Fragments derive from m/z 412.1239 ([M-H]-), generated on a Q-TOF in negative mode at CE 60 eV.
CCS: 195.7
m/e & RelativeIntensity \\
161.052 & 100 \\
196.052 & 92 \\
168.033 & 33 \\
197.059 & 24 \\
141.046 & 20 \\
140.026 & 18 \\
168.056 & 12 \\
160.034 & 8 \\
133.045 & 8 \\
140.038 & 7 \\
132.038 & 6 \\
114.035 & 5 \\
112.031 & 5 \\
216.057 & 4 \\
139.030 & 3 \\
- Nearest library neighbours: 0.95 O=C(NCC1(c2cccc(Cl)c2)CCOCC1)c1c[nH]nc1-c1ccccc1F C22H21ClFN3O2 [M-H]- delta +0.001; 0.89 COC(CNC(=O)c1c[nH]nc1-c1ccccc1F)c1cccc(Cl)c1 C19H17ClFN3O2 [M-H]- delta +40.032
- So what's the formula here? C22H21ClFN3O2
- Precursor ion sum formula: C22H20ClFN3O2-
- Product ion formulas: 197.059 C13H9O2-, 196.052 C11H6N3O-, 168.056 C10H6N3-, 161.052 C9H6FN2-, 141.046 C9H5N2-, 114.035 C8H4N-
- Title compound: N-{[4-(4-chlorophenyl)oxan-4-yl]methyl}-3-(2-fluorophenyl)-1H-pyrazole-4-carboxamide
- Structure, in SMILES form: c1(Cl)ccc(C2(CNC(=O)c3c[nH]nc3-c3ccccc3F)CCOCC2)cc1
